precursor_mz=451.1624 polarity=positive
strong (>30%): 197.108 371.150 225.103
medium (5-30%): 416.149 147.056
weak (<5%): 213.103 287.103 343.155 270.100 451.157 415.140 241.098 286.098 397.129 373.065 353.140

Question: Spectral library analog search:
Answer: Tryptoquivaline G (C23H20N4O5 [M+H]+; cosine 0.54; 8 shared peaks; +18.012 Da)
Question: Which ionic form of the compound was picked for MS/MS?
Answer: [M+H]+
Question: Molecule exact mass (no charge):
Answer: 450.1539
Question: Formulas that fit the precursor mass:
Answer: C24H26N4OS2 (+0.7 ppm), C23H22N4O6 (+2.6 ppm), C14H28ClFN4O9 (+5.0 ppm); 130 CHNOPSFCl formulas within 5 ppm
Question: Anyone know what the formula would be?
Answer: C23H22N4O6
Question: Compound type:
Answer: Diazanaphthalenes / Benzodiazines
Question: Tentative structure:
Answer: CC1(C)C(=O)N2c3ccccc3C(O)(CC(C(=O)O)n3cnc4ccccc4c3=O)C2N1O
Question: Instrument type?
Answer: Orbitrap ID-X
Question: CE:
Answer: NCE 15
